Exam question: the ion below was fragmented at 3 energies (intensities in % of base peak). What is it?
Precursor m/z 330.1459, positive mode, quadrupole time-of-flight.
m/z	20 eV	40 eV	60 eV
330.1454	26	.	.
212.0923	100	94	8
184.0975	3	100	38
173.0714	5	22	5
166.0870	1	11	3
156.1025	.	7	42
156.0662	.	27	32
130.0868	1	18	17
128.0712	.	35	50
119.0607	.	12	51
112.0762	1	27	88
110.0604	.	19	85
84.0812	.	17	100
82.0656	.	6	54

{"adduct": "[M+H]+", "fragments": "184.0975 C9H14NO3+; 173.0714 C10H9N2O+; 166.0870 C9H12NO2+; 156.1025 C8H14NO2+; 156.0662 C7H10NO3+; 130.0868 C6H12NO2+; 128.0712 C6H10NO2+; 119.0607 C7H7N2+", "formula": "C17H19N3O4", "smiles": "C(CC(=O)N1CCC(C(=O)O)CC1)c1nc(-c2ccccc2)no1"}
